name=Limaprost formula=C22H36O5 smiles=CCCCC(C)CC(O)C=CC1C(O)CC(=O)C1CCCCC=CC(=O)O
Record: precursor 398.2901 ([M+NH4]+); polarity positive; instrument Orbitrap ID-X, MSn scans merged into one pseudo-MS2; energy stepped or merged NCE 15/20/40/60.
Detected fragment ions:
345.2421 94 C22H33O3+
327.2316 96 C22H31O2+
105.0695 42 C8H9+
95.0853 46 C7H11+
91.0539 50 C7H7+
81.0696 100 C6H9+
79.0539 41 C6H7+
67.0539 61 C5H7+
